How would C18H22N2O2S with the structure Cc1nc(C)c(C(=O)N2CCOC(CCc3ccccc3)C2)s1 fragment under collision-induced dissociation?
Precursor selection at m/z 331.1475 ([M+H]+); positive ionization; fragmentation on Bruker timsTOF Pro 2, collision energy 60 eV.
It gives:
**mid-size peaks, 5-30%** 113.0296, 125.0161, 116.0631, 129.0711, 127.0459, 114.0378, 115.0546
**big peaks, 30-100%** 91.0550, 70.9953, 112.0224, 140.0172, 131.0865
CCS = 173.5
